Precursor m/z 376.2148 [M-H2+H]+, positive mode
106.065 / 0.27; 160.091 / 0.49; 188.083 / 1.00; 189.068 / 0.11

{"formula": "C22H27N5O", "precursor_ion": "C22H26N5O+", "smiles": "c1(C(=O)NCC(C)N2CCc3ccccc3C2)cc2c(C)nn(C)c2nc1C", "instrument": "Bruker timsTOF Pro 2", "collision_energy": "60 eV", "ccs": "195.2"}
